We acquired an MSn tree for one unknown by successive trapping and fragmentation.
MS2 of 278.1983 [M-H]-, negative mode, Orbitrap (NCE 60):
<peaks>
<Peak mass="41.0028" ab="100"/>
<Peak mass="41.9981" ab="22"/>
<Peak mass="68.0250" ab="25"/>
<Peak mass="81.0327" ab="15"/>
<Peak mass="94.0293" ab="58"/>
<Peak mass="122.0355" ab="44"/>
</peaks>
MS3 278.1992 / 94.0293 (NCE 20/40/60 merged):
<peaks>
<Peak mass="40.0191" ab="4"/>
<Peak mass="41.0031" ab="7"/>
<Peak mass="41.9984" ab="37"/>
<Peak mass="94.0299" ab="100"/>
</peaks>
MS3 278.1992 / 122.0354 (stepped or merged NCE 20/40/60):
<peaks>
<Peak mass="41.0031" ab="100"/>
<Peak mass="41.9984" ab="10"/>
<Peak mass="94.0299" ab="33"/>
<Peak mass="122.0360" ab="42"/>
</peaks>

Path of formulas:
C14H24N5O-, minus C9H20N4 gives C5H4NO-
C14H24N5O-, minus C9H20N2 gives C5H4N3O-
Q: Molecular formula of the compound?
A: C14H25N5O
Q: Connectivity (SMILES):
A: CC(C)CC1CN(C)CCN1C(=O)CCc1cn[nH]n1
